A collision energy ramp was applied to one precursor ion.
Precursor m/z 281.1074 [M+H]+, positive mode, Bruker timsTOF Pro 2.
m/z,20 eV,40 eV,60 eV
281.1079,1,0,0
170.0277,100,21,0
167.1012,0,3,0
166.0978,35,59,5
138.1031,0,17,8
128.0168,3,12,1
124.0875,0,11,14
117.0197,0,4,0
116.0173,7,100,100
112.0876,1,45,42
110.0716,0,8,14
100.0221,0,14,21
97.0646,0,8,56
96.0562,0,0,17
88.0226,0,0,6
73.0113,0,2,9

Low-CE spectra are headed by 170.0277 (C7H8NO2S+); high-CE spectra are headed by 116.0173 (C4H6NOS+).
FORMULA: C12H16N4O2S
NAME: N-methyl-N-(1-methyl-1H-pyrazol-3-yl)-3-(4-methyl-2-oxo-2,3-dihydro-1,3-thiazol-3-yl)propanamide
SMILES: c1sc(=O)n(CCC(=O)N(C)c2ccn(C)n2)c1C
